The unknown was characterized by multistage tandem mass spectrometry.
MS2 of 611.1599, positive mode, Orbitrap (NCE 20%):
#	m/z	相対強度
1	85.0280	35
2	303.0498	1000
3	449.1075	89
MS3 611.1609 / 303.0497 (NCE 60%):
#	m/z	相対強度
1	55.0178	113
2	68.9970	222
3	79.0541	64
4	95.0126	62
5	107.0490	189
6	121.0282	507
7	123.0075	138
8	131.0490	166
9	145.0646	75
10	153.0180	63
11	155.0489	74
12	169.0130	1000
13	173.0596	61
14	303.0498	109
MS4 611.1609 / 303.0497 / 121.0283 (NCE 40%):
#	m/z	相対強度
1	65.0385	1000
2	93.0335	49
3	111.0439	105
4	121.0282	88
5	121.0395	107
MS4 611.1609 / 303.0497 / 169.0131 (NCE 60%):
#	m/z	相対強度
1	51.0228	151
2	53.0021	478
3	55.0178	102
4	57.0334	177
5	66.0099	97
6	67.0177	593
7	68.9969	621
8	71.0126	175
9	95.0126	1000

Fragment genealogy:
C27H31O16+, minus C12H20O9 gives C15H11O7+
Which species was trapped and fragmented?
[M+H]+
What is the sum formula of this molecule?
C27H30O16
Structural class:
Phenylpropanoids and polyketides > Flavonoids
Enter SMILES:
Oc1ccc(-c2oc3c(O)c(OC4OC(C)C(O)C(O)C4O)cc(O)c3c(=O)c2OC2OC(CO)C(O)C(O)C2O)cc1
Exam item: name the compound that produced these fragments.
Sinocrassoside C1
